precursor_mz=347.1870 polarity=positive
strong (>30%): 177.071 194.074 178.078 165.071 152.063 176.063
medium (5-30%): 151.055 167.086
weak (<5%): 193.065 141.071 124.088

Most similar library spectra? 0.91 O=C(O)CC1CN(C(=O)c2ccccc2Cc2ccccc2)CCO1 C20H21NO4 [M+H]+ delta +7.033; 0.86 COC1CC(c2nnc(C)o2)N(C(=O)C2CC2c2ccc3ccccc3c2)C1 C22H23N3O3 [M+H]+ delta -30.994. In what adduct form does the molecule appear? [M+H]+. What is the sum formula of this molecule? C21H22N4O. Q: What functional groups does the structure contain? amide; benzene ring. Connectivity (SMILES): CCc1nnc2n1CCN(C(=O)c1ccccc1Cc1ccccc1)C2. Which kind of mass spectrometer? Bruker timsTOF Pro 2. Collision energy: 60 eV. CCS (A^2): 176.3.
